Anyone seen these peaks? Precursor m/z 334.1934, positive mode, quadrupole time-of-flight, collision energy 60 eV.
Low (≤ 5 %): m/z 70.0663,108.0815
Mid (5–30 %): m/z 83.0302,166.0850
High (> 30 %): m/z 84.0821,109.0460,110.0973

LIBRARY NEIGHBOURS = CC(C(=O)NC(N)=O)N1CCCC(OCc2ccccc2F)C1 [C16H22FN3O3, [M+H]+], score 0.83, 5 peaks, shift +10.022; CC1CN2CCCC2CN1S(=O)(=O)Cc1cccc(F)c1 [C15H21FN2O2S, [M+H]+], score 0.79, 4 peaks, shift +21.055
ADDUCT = [M+H]+
FORMULA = C18H24FN3O2
DIAGNOSTIC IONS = 109.0460 = fluorobenzyl, 84.0821 = tetrahydropyridinium (piperidine type), 70.0663 = pyrrolinium (proline/pyrrolidine immonium)
NAME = 1-{1-[2-(2-fluorophenyl)acetyl]piperidin-4-yl}pyrrolidine-2-carboxamide
SMILES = C(N)(=O)C1CCCN1C1CCN(C(=O)Cc2ccccc2F)CC1
